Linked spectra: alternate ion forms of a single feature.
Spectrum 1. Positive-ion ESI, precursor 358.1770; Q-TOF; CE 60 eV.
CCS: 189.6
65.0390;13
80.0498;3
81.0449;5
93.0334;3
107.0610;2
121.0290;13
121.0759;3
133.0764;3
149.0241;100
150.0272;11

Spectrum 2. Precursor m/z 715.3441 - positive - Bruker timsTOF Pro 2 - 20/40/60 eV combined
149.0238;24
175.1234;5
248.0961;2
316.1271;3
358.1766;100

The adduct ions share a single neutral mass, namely 357.1697 from 358.1770 as [M+H]+, 357.1684 from 715.3441 as [2M+H]+.
1. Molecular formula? C19H23N3O4
2. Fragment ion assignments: from the [M+H]+ precursor, 149.0241 C8H5O3+; 133.0764 C8H9N2+; 121.0290 C7H5O2+; 81.0449 C4H5N2+; 65.0390 C5H5+
3. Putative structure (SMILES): CC(C)n1cc(C2CN(C(=O)c3cccc4c3OCO4)CC2CO)cn1
